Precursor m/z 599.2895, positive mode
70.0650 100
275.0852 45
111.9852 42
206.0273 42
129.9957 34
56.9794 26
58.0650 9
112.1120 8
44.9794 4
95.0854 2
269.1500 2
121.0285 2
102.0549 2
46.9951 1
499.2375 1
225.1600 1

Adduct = [M+H]+
Neutral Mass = 598.2825
Candidate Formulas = C31H42N4O6S (-0.5 ppm), C25H43N8O5PS (+1.3 ppm), C27H35F5N8O2 (+3.2 ppm), C29H41F3N4O4S (+3.6 ppm); 260 CHNOPSFCl formulas within 5 ppm
Formula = C31H42N4O6S
Precursor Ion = C31H43N4O6S+
Diagnostic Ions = 70.0650 = pyrrolinium (proline/pyrrolidine immonium)
Rdbe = 13
Groups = amide, ketone, phenol, carbamate, benzene ring, pyrrolidine, thiazole
Smiles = CC(C(=O)NC(C(=O)N1CCCC1c1nc(C(=O)c2cccc(O)c2)cs1)C1CCCCC1)N(C)C(=O)OC(C)(C)C
Name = cIAP1 ligand 1
Instrument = Orbitrap ID-X, MSn scans merged into one pseudo-MS2
Collision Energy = merged NCE 15/20/40/60
